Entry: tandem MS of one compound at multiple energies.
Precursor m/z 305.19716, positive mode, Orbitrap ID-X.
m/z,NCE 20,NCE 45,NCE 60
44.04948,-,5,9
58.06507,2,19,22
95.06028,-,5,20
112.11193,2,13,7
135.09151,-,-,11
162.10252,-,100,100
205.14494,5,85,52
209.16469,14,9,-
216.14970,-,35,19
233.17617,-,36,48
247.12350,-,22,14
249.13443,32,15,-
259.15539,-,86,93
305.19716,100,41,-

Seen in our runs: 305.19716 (C16H25N4O2+) tops the low-energy scan, 162.10252 (C9H12N3+) tops the high-energy scan.
{"adduct": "[M+H]+", "fragments": "259.15539 C14H19N4O+, 249.13443 C12H17N4O2+, 233.17617 C13H21N4+, 216.14970 C13H18N3+, 205.14494 C11H17N4+, 162.10252 C9H12N3+, 135.09151 C8H11N2+, 112.11193 C7H14N+", "formula": "C16H24N4O2", "smiles": "CCOC(=O)NC1CCN(c2ncnc3c2CCCC3)CC1"}
